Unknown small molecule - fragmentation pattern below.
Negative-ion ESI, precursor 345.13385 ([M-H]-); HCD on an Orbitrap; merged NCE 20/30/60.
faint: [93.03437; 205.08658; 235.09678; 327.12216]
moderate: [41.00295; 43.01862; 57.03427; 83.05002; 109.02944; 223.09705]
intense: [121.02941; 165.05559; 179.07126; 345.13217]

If [M-H]- is correct, the neutral compound is 345.13385 + 1.0073 = 346.1411 Da.
Q: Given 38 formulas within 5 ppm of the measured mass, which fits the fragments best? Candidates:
C17H24F2O3S -0.9 ppm, 100%
C14H23ClN4O4 +1.0 ppm, 100%
C19H22O6 -1.5 ppm, 99%
Tie-break: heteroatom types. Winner C19H22O6 (-1.5 ppm, RDBE 9); runner-up C17H24F2O3S needs more element kinds.
Key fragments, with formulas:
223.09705 C12H15O4-, loss of C7H6O2
179.07126 C10H11O3-, loss of C9H10O3
165.05559 C9H9O3-, loss of C10H12O3
121.02941 C7H5O2-, loss of C12H16O4
109.02944 C6H5O2-, loss of C13H16O4
83.05002 C5H7O-, loss of C14H14O5
57.03427 C3H5O-, loss of C16H16O5
43.01862 C2H3O-, loss of C17H18O5
41.00295 C2HO-, loss of C17H20O5
These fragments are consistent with 1,7-bis(3,4-dihydroxyphenyl)-6-hydroxy-heptan-3-one, C19H22O6 (O=C(CCc1ccc(O)c(O)c1)CCC(O)Cc1ccc(O)c(O)c1).
Assign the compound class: Phenylpropanoids and polyketides > Diarylheptanoids > Linear diarylheptanoids
